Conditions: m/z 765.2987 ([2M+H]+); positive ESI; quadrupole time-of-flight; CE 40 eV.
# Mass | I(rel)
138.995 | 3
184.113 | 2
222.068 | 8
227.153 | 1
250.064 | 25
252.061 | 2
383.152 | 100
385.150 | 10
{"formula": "C22H23ClN2O2", "fragments": "383.152 C22H24ClN2O2+, 250.064 C13H13ClNO2+, 222.068 C12H13ClNO+", "smiles": "O=C(Nc1ccc2c(c1)CCC2)C1CCN(C(=O)c2ccc(Cl)cc2)CC1", "name": "1-(4-chlorobenzoyl)-N-(2,3-dihydro-1H-inden-5-yl)piperidine-4-carboxamide"}
